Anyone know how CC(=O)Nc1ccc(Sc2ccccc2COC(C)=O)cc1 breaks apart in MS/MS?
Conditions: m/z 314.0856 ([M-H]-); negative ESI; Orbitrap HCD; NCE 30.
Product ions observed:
{41.003, 4},{59.013, 97},{150.055, 36},{165.025, 3},{230.064, 3},{272.074, 100},{314.085, 35}
